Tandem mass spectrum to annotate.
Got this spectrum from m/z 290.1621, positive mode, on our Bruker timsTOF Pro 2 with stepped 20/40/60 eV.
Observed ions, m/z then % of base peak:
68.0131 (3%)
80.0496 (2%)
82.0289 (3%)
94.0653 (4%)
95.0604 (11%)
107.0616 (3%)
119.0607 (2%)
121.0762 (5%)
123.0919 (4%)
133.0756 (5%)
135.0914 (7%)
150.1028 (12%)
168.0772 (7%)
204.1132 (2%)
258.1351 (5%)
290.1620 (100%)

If [M+H]+ is correct, the neutral compound is 290.1621 - 1.0073 = 289.1548 Da.
Candidate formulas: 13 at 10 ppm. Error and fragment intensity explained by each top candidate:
C11H20FN5O3 -0.7 ppm, 81%
C12H24N3O3P -2.4 ppm, 68%
C14H19N5O2 +3.3 ppm, 81%
C11H23N5O2S -8.4 ppm, 68%
C9H17F2N9 -9.2 ppm, 61%
Coverage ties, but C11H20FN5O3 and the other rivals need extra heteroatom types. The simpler C14H19N5O2 is right (+3.3 ppm; RDBE 8).
So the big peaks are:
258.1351 C13H16N5O+, loss of methanol (CH4O)
168.0772 C7H10N3O2+, loss of C7H10N2
150.1028 C8H12N3+, loss of C6H8N2O2
135.0914 C8H11N2+, loss of C6H9N3O2
95.0604 C5H7N2+, loss of C9H13N3O2
Each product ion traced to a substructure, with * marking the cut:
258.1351 *Cc1nc(O)cc(N2CCC(c3cnn(C)c3)C2)n1
150.1028 *N1CCC(c2cnn(C)c2)C1
135.0914 *CCC(C*)c1cnn(C)c1
95.0604 *C(*)c1cnn(C)c1
So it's COCc1nc(O)cc(N2CCC(c3cnn(C)c3)C2)n1, which fits C14H19N5O2.
Alternative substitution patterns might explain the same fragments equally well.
